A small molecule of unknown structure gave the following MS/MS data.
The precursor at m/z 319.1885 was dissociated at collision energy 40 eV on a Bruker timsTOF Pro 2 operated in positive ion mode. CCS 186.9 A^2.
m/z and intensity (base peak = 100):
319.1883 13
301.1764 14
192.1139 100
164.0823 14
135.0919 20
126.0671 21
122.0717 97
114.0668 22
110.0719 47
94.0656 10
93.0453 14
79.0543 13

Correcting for [M+H]+, the parent compound comes out at 319.1885 - 1.0073 = 318.1812 Da.
Exam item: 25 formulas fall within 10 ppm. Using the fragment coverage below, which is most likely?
C17H25F3O2 +1.8 ppm, 88%
C15H22N6O2 +2.5 ppm, 100%
C16H31O2PS +9.4 ppm, 92%
With C15H22N6O2, the peak at m/z 94.0656 becomes C6H8N+; with C16H31O2PS it stays unassigned.
Best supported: C15H22N6O2, mass error +2.5 ppm, RDBE 8.
Annotated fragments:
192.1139 C10H14N3O+, loss of C5H9N3O
164.0823 C8H10N3O+, loss of C7H13N3O
135.0919 C8H11N2+, loss of C7H12N4O2
126.0671 C5H8N3O+, loss of C10H15N3O
122.0717 C6H8N3+, loss of C9H15N3O2
114.0668 C4H8N3O+, loss of C11H15N3O
110.0719 C5H8N3+, loss of C10H15N3O2
Output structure Cc1nccc(NCC2CC(c3nn(C)c(=O)n3C)CC2O)n1, formula C15H22N6O2.
